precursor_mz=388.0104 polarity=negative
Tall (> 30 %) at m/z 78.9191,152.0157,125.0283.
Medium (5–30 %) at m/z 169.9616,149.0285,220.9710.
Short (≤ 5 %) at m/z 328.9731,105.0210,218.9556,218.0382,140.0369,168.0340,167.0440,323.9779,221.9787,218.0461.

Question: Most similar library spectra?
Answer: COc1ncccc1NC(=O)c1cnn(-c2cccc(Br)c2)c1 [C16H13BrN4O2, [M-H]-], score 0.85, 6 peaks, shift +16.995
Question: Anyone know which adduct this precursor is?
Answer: [M-H]-
Question: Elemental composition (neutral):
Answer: C17H13BrFN3O2
Question: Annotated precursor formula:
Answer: C17H12BrFN3O2-
Question: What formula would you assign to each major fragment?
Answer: 220.9710 C9H6BrN2-; 152.0157 C7H3FNO2-; 149.0285 C8H4FNO-; 125.0283 C6H4FNO-; 78.9191 Br-
Question: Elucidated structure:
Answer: COc1cc(F)ccc1NC(=O)c1cnn(-c2ccc(Br)cc2)c1
Question: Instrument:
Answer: Bruker timsTOF Pro 2
Question: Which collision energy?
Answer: 60 eV
Question: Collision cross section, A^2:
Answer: 185.4
